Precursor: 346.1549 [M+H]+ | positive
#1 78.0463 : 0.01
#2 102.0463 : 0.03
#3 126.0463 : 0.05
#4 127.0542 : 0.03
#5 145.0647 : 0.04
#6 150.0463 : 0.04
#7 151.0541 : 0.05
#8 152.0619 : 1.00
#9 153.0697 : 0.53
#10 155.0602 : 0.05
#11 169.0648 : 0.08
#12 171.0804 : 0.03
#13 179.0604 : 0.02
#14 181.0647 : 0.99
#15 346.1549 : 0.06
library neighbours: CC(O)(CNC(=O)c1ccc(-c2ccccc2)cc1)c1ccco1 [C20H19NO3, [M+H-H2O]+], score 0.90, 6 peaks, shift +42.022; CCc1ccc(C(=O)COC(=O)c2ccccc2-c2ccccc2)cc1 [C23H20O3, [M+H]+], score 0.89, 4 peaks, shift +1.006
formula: C21H19N3O2
fragments: 181.0647 C13H9O+, 153.0697 C12H9+, 152.0619 C12H8+, 151.0541 C12H7+, 145.0647 C10H9O+
groups: amide, benzene ring
smiles: O=C(c1ccc(-c2ccccc2)cc1)N1CC(c2nc(C3CC3)no2)C1
instrument: Orbitrap ID-X, MSn scans merged into one pseudo-MS2
collision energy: stepped or merged NCE 20/30/40/60
